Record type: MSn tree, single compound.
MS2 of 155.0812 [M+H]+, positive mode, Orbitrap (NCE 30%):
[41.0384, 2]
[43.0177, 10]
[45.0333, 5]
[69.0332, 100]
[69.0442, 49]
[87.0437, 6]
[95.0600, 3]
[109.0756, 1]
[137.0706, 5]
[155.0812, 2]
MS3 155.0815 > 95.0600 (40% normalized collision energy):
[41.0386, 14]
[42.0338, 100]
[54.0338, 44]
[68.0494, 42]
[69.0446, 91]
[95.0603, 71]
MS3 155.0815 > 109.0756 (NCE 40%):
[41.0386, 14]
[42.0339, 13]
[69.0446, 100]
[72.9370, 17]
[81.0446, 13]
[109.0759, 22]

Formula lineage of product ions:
C7H11N2O2+ -(C2H4O2)-> C5H7N2+
C7H11N2O2+ -(CH2O2)-> C6H9N2+
Assigned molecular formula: C7H10N2O2. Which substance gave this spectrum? 3-(1H-Pyrazol-1-yl)butanoic acid. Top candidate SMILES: CC(CC(=O)O)n1cccn1.
